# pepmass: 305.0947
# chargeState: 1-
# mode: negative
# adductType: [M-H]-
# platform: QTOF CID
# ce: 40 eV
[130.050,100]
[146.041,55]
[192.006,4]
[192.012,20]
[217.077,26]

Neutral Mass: 306.1016
Candidate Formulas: C15H15FN2O4 (+1.3 ppm), C13H12F2N6O (-6.8 ppm), C14H18F3O2P (+7.6 ppm), C15H15F5O (-7.6 ppm); 54 CHNOPSFCl formulas within 10 ppm
Formula: C15H15FN2O4
Fragments: 146.041 C9H5FN-, 130.050 C5H8NO3-
Smiles: O=C(O)C1CN(C(=O)Cc2c[nH]c3cc(F)ccc23)CCO1
